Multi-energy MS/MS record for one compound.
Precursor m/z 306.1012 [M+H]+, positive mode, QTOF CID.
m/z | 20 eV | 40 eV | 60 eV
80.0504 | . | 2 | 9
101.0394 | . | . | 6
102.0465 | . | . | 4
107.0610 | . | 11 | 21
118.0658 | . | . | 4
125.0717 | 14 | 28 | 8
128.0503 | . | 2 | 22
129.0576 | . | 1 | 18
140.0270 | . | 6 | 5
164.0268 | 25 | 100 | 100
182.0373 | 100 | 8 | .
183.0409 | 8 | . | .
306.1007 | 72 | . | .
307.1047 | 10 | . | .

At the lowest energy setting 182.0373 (C9H9ClNO+) is the base peak; at the highest, 164.0268 (C9H7ClN+) is.
1. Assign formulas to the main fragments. 182.0373 C9H9ClNO+; 164.0268 C9H7ClN+; 129.0576 C9H7N+; 128.0503 C9H6N+; 125.0717 C6H9N2O+; 107.0610 C6H7N2+
2. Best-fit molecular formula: C15H16ClN3O2
3. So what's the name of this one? 5-chloro-2-(ethylamino)-N-(5-methyl-6-oxo-1,6-dihydropyridin-3-yl)benzamide
4. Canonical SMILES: CCNc1ccc(Cl)cc1C(=O)Nc1c[nH]c(=O)c(C)c1
